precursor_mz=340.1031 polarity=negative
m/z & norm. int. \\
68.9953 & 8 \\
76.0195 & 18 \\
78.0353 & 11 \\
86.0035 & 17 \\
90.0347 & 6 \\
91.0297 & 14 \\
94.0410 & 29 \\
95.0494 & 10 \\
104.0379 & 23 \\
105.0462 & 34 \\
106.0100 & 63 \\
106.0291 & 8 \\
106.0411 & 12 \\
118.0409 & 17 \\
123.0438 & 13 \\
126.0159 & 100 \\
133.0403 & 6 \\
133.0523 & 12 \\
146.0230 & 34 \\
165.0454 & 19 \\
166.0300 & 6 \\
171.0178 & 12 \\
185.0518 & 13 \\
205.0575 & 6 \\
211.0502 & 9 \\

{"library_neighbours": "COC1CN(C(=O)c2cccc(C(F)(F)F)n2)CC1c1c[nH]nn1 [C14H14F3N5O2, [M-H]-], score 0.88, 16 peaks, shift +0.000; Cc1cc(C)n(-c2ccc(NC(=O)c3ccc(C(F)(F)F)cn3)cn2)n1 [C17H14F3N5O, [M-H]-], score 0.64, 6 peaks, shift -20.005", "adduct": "[M-H]-", "formula": "C14H14F3N5O2", "smiles": "COC1CN(C(=O)c2ccc(C(F)(F)F)cn2)CC1c1c[nH]nn1", "instrument": "Bruker timsTOF Pro 2", "collision_energy": "60 eV", "ccs": "175.6"}
